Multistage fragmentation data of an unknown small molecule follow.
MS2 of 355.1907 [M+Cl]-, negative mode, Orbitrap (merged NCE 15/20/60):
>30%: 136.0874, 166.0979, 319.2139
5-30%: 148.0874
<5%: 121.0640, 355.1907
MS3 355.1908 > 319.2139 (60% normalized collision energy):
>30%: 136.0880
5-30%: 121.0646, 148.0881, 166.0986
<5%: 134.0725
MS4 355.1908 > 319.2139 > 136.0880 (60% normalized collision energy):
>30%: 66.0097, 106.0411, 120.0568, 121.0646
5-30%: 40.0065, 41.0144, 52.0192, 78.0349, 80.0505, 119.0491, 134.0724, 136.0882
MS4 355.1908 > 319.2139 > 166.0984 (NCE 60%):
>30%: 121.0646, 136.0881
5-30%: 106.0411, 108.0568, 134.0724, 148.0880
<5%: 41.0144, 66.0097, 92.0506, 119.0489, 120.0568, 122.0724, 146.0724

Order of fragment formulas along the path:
C17H28ClN4O2- -(ClH)-> C17H27N4O2- -(C10H17NO2)-> C7H10N3-
C17H28ClN4O2- -(ClH)-> C17H27N4O2- -(C9H15NO)-> C8H12N3O-
FORMULA	C17H28N4O2
SMILES	O=C(Cc1nc(C2CCOCC2)n[nH]1)NCCCC1CCCC1
NAME	N-(3-cyclopentylpropyl)-2-[5-(oxan-4-yl)-4H-1,2,4-triazol-3-yl]acetamide
